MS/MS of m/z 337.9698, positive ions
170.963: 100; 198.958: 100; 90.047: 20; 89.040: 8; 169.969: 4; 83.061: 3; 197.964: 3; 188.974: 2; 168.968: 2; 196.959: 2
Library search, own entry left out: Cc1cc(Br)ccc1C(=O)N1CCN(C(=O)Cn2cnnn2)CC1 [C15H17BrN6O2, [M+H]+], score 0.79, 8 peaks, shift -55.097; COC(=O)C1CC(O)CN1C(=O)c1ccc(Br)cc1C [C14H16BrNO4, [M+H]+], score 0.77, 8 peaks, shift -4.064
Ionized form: [M+H]+
Which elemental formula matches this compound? C10H12BrNO5S
Write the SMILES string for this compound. N(CC(C)(O)C(=O)O)S(=O)(=O)c1cccc(Br)c1
Known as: 3-(3-bromobenzenesulfonamido)-2-hydroxy-2-methylpropanoic acid
Instrument: Bruker timsTOF Pro 2
Which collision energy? 60 eV
Collision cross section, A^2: 173.3
